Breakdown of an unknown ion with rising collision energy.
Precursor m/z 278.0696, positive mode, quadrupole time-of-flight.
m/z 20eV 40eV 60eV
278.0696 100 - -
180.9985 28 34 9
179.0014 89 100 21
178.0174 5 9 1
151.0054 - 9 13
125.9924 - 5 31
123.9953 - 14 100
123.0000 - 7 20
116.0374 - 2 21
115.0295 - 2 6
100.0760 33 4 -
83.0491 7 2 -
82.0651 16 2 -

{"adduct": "[M+H]+", "fragments": "179.0014 C8H4ClN2O+, 151.0054 C7H4ClN2+, 116.0374 C7H4N2+, 100.0760 C5H10NO+, 82.0651 C5H8N+", "formula": "C13H12ClN3O2", "smiles": "O=C(c1n[nH]c2ccc(Cl)cc12)N1C2COCC1C2"}
